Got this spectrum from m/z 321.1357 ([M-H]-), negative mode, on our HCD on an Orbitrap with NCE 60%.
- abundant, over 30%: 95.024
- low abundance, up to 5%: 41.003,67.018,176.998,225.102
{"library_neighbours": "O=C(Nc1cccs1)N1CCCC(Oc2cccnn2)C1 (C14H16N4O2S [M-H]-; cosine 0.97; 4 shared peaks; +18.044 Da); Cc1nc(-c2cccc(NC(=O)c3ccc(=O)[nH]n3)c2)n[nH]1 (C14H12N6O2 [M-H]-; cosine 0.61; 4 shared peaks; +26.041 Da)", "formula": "C18H18N4O2", "rdbe": "12", "smiles": "c1ccnnc1OC1CCCN(C(=O)c2c[nH]c3ccccc23)C1"}
